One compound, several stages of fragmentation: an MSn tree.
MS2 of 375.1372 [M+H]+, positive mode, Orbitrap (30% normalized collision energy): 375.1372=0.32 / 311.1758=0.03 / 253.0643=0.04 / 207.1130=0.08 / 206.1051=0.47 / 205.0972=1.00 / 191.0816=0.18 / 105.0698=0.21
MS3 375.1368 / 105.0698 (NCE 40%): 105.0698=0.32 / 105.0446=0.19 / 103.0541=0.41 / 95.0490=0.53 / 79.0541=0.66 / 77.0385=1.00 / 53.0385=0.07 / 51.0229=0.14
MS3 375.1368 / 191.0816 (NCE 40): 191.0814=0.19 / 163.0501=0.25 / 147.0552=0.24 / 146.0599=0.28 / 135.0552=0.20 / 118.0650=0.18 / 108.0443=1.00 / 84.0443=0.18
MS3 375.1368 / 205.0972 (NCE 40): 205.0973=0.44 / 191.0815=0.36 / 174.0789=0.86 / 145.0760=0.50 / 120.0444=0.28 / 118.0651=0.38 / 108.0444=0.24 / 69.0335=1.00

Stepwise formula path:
C19H23N2O4S+, minus C11H14N2O4S gives C8H9+
C19H23N2O4S+, minus C9H12O2S gives C10H11N2O2+
C19H23N2O4S+, minus C8H10O2S gives C11H13N2O2+
Formula	C19H22N2O4S
Smiles	COc1ccc(NS(=O)(=O)CCc2ccccc2)cc1N1CCCC1=O
